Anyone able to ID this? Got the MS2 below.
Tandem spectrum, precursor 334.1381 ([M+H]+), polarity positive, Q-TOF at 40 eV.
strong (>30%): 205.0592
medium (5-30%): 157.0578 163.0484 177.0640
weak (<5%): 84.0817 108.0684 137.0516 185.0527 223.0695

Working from [M+H]+: M = 334.1381 - 1.0073 = 333.1308 Da.
Accurate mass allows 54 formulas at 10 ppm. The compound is C14H18F3N3O3 (+2.4 ppm, 6 rings plus double bonds).
Assigned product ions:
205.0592 C8H8F3N2O+, loss of C6H11NO2
177.0640 C7H8F3N2+, loss of C7H11NO3
163.0484 C6H6F3N2+, loss of C8H13NO3
The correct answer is 2-[N-cyclopropyl-4,4,4-trifluoro-3-(1-methyl-1H-imidazol-2-yl)butanamido]propanoic acid, C14H18F3N3O3, SMILES CC(C(=O)O)N(C(=O)CC(c1nccn1C)C(F)(F)F)C1CC1.
Exact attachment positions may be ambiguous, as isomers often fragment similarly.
